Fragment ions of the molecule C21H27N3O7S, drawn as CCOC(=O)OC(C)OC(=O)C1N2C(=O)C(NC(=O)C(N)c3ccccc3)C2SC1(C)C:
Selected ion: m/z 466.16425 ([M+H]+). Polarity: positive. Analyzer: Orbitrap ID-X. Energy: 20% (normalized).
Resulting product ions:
high: [276.08984 232.06370 202.09730 186.05814 160.04236 114.03690 106.06481]
mid: [304.11120 188.07383 174.05483 45.03332]
low: [305.09592 259.08966 204.06891]
